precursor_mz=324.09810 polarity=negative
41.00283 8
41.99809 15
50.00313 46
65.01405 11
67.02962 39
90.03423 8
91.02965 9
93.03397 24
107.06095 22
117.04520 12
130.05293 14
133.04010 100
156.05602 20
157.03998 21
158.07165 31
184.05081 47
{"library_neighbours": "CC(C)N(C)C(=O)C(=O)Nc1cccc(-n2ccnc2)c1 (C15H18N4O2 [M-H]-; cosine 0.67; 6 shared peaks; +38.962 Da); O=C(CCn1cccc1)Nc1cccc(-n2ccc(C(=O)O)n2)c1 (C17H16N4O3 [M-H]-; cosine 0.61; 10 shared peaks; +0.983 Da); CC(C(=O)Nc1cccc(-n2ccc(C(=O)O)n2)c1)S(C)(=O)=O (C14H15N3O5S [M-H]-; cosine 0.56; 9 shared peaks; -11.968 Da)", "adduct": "[M-H]-", "neutral_mass": "325.1063", "formula": "C17H15N3O4", "diagnostic_ions": "41.99809 = cyanate", "smiles": "Cc1ccc(CC(=O)Nc2cccc(-n3ccc(C(=O)O)n3)c2)o1", "instrument": "Orbitrap ID-X", "collision_energy": "NCE 60"}
